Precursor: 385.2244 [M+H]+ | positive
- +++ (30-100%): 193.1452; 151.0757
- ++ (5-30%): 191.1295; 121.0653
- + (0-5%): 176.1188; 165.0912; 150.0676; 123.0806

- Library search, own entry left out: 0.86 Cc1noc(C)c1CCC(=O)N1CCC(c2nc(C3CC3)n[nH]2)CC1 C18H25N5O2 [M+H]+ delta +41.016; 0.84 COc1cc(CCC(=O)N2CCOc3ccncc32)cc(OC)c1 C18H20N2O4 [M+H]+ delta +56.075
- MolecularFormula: C21H28N4O3
- Substructures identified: amide, methoxy, benzene ring, piperidine
- Putative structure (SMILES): COc1ccc(OC)c(CCC(=O)N2CCC(c3n[nH]c(C4CC4)n3)CC2)c1
- MS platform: Bruker timsTOF Pro 2
- CE: 40 eV
- Collision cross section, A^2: 191.7
